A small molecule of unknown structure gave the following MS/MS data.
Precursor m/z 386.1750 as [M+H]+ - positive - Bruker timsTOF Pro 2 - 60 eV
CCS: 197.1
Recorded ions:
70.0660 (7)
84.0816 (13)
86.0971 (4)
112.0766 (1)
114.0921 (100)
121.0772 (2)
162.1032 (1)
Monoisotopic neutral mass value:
385.1669
Can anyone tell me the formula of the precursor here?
C20H25ClN5O+
Major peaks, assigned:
114.0921 C6H12NO+; 86.0971 C5H12N+; 84.0816 C5H10N+; 70.0660 C4H8N+
Provide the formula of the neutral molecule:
C20H24ClN5O
RDB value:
11
Give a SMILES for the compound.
Cc1cc(NCCN2CCOCC2)n2nc(-c3ccc(Cl)cc3)c(C)c2n1
